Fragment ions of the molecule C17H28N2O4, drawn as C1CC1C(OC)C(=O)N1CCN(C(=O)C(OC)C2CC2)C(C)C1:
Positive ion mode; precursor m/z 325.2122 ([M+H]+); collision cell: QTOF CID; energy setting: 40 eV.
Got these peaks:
81.0344 23 C5H5O+
85.0657 100 C5H9O+
97.0765 14 C5H9N2+
111.0926 13 C6H11N2+
122.0609 65 C7H8NO+
124.0768 23 C7H10NO+
125.0717 16 C6H9N2O+
127.0870 21 C6H11N2O+
129.0669 14
139.0876 14 C7H11N2O+
142.0870 23 C7H12NO2+
164.1076 21 C10H14NO+
165.1046 16 C9H13N2O+
179.1187 39 C10H15N2O+
196.1338 24 C11H18NO2+
293.1864 19 C16H25N2O3+
CCS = 177.4
